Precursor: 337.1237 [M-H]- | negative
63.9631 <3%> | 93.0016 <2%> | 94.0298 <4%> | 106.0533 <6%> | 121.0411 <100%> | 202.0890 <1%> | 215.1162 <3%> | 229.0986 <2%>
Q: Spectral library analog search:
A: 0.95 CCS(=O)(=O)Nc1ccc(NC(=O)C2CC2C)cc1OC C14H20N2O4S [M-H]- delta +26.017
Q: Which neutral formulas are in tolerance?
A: C16H22N2O4S (+2.8 ppm), C14H24F2N2OS2 (+3.4 ppm), C11H20ClF5N4 (+3.9 ppm), C18H20F2O4 (-5.9 ppm), C8H21ClF2N6O4 (+8.5 ppm); 68 CHNOPSFCl formulas within 10 ppm
Q: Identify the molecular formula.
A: C16H22N2O4S
Q: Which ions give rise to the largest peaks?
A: 106.0533 C6H6N2-; 94.0298 C5H4NO-; 63.9631 O2S-
Q: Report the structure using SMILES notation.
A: CCS(=O)(=O)Nc1ccc(NC(=O)CC2C=CCC2)cc1OC
Q: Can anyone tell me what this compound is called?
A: 2-(cyclopent-2-en-1-yl)-N-(4-ethanesulfonamido-3-methoxyphenyl)acetamide
Q: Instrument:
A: Bruker timsTOF Pro 2
Q: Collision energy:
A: 60 eV
Q: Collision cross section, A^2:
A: 184.7
